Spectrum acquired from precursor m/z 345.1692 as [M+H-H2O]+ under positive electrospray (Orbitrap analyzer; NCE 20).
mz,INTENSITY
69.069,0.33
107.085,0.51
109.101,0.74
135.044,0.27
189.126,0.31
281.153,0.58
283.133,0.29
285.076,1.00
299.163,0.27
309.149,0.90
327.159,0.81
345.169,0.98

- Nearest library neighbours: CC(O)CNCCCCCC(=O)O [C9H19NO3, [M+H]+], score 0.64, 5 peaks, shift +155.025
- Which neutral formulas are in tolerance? C20H26O6 (-1.2 ppm), C15H26F4O5 (+2.4 ppm), C15H29F3O4S (-3.8 ppm); 33 CHNOPSFCl formulas within 5 ppm
- Which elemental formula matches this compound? C20H26O6
- Ontology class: Prenol lipids
- Please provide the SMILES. C=C1C(=O)C23C(=O)OC4CCC(C)(C)C5C(O)OCC45C2CCC1C3O
- Substance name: Enmein, 13-deoxy-19-hydroxy-, (19R)-
